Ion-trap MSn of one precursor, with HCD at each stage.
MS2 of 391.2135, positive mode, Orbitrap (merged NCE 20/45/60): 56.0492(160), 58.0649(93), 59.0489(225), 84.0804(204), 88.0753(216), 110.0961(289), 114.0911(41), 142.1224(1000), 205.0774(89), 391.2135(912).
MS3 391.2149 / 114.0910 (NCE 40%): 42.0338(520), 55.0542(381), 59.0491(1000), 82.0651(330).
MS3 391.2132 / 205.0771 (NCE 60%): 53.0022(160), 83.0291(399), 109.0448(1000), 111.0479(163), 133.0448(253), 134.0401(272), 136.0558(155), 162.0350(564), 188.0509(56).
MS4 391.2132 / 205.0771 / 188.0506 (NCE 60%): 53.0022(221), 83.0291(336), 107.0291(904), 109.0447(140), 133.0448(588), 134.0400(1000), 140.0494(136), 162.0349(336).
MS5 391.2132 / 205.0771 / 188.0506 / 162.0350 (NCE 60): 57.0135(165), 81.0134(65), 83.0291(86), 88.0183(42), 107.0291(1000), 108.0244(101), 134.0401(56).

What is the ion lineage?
C20H28FN4O3+, minus C14H16FN3O2 gives C6H12NO+
C20H28FN4O3+, minus C9H18N2O2 gives C11H10FN2O+, minus H3N gives C11H7FNO+, minus C2H2 gives C9H5FNO+
Adduct: [M+H]+
Formula: C20H27FN4O3
Smiles: COCCN1CCCC1CNC(=O)CCc1nc(-c2ccc(C)c(F)c2)no1
